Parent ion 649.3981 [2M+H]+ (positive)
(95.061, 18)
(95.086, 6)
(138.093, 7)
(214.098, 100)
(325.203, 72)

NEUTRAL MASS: 324.1950
FORMULA: C19H24N4O
GROUPS: amide, aniline nitrogen, benzene ring, pyrrolidine, pyrazole
SMILES: C(Nc1ccc(C(=O)N2CC3CCCC3C2)cc1)c1cnn(C)c1
INSTRUMENT: Bruker timsTOF Pro 2
COLLISION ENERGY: 60 eV
CCS: 258.3
